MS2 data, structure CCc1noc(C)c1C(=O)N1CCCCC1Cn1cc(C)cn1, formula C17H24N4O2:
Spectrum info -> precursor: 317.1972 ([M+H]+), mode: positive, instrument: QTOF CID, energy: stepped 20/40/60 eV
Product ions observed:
96.042 5
96.079 3 C6H10N+
98.097 21 C6H12N+
138.056 6 C7H8NO2+
165.102 17 C9H13N2O+
207.112 20 C11H15N2O2+
235.145 100 C13H19N2O2+
236.143 6
